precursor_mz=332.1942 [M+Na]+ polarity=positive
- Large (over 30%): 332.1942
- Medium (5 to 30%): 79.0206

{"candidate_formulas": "C16H27N3O3 (-0.8 ppm), C9H24FN9O2 (+4.1 ppm), C13H28FN3O4 (-4.5 ppm), C16H30ClF2N (+4.8 ppm); 8 CHNOPSFCl formulas within 5 ppm", "formula": "C16H27N3O3", "precursor_ion": "C16H27N3NaO3+", "instrument": "Orbitrap ID-X", "collision_energy": "20% (normalized)"}
